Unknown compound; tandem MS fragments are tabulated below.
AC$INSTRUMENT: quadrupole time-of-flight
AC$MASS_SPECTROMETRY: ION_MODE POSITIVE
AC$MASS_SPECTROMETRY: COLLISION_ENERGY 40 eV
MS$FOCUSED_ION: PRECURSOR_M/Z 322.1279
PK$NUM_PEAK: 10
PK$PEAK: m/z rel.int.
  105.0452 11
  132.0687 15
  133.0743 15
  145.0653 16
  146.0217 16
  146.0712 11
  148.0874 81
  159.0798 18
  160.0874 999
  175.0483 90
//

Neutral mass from [M+H]+: 322.1279 - 1.0073 = 321.1206 Da.
Of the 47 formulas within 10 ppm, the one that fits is C15H14F3N5 (+1.5 ppm, RDBE 10).
So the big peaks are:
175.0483 C7H6F3N2+, loss of C8H9N3
160.0874 C9H10N3+, loss of C6H5F3N2
148.0874 C8H10N3+, loss of C7H5F3N2
Pieces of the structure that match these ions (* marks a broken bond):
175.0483 *CNc1cc(C(F)(F)F)ccn1
160.0874 *Cc1cnc2c(c1)c(C)nn2C
148.0874 *c1cnc2c(c1)c(C)nn2C
The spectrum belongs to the C15H14F3N5 compound Cc1nn(C)c2ncc(CNc3cc(C(F)(F)F)ccn3)cc12.
